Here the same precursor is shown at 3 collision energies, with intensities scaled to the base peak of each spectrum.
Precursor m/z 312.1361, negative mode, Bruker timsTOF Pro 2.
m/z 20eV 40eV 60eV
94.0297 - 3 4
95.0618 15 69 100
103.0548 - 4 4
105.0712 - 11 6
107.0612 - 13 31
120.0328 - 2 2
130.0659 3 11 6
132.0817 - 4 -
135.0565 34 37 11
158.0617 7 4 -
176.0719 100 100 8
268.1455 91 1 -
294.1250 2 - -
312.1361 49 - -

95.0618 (C5H7N2-) becomes the base peak at high energy, while 176.0719 (C10H10NO2-) holds that role at low energy.
Adduct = [M-H]-
Fragments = 268.1455 C16H18N3O-; 176.0719 C10H10NO2-; 135.0565 C7H7N2O-; 130.0659 C9H8N-; 107.0612 C6H7N2-; 105.0712 C8H9-; 95.0618 C5H7N2-
Formula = C17H19N3O3
Name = 2-[2-(3,5-dimethyl-1H-pyrazol-1-yl)acetyl]-1,2,3,4-tetrahydroisoquinoline-3-carboxylic acid
Smiles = C1(C(=O)O)Cc2ccccc2CN1C(=O)Cn1nc(C)cc1C
